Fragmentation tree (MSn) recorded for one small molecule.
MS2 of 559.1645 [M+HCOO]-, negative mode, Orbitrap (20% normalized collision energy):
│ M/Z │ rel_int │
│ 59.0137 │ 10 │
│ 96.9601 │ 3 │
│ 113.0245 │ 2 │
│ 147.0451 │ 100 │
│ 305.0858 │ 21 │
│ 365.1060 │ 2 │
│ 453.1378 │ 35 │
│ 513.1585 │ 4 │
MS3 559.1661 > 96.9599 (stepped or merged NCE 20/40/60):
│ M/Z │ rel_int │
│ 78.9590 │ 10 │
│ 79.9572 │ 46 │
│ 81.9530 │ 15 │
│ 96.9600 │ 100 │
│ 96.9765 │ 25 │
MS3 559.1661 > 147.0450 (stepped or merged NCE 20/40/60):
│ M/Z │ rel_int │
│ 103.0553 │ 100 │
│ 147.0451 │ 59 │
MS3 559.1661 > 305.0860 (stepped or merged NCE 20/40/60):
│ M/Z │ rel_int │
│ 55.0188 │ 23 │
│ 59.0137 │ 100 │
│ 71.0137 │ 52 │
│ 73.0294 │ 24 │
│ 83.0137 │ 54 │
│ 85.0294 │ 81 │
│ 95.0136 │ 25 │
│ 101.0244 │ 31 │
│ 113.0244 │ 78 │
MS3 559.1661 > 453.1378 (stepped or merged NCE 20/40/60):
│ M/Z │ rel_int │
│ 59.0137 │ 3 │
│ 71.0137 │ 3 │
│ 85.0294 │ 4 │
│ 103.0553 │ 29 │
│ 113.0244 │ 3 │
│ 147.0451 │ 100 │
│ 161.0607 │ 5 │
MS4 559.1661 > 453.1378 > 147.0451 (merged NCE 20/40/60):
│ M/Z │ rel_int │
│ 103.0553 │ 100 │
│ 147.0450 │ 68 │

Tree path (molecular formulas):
C24H31O15- -(C15H24O13)-> C9H7O2-
C24H31O15- -(C12H14O6)-> C12H17O9-
C24H31O15- -(C3H6O4)-> C21H25O11- -(C12H18O9)-> C9H7O2-
- Which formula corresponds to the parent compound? C23H30O13
- Chemical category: Phenylpropanoids and polyketides > Cinnamic acids and derivatives > Cinnamic acid esters
- Any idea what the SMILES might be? C1(OC2(CO)OC(CO)C(OC(C)=O)C2O)OC(COC(=O)C=Cc2ccccc2)C(O)C(O)C1O
